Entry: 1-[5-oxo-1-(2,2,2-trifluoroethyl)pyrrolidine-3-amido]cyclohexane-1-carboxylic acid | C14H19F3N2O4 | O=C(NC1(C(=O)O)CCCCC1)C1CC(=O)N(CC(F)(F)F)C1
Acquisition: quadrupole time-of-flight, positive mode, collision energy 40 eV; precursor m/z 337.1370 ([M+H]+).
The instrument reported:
short: 138.0531, 112.0372, 152.1084 | medium: 166.0481, 81.0698, 146.0421 | tall: 98.0970
